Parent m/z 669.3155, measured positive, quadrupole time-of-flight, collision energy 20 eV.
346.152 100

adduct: [2M+Na]+
formula: C19H21N3O2
fragments: 346.152 C19H21N3NaO2+
